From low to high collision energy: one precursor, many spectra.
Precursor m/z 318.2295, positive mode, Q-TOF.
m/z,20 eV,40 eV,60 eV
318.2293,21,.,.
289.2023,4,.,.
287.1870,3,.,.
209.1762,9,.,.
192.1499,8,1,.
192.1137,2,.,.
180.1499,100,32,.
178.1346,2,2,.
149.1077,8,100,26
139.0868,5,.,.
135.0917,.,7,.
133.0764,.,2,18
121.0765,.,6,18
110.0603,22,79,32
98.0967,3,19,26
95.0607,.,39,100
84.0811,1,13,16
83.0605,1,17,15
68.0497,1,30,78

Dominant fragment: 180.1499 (C10H18N3+) at low energy, 95.0607 (C5H7N2+) at high energy.
Anyone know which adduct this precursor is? [M+H]+. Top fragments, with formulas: 180.1499 C10H18N3+; 149.1077 C9H13N2+; 133.0764 C8H9N2+; 121.0765 C7H9N2+; 110.0603 C6H8NO+; 98.0967 C6H12N+; 95.0607 C5H7N2+; 84.0811 C5H10N+. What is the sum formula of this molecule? C17H27N5O. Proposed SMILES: Cc1noc(C)c1CNCC1CCCN(C)C1c1ccnn1C.
